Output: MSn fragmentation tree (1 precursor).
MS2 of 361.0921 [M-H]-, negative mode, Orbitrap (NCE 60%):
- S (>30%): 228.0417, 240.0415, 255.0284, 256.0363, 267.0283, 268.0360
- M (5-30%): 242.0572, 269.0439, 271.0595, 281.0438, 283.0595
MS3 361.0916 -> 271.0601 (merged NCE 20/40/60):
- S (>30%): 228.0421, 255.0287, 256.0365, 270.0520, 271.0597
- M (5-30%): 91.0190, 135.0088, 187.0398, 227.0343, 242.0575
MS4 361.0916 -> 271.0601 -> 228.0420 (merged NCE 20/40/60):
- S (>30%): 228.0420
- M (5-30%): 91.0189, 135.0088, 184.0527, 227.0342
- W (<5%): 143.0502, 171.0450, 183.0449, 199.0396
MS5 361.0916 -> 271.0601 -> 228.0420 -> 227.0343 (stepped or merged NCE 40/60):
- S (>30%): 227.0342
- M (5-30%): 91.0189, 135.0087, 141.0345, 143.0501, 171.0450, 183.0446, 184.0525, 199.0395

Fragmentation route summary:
C18H17O8- -(C3H6O3)-> C15H11O5- -(C2H3O)-> C13H8O4- -(H)-> C13H7O4-
{"formula": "C18H18O8", "name": "Secosterigmatocystin", "smiles": "c12c(O)cccc1oc1c(C(CO)C(O)CO)c(O)cc(OC)c1c2=O", "reported_from": "Bipolaris sorokiniana, Aspergillus nidulans"}
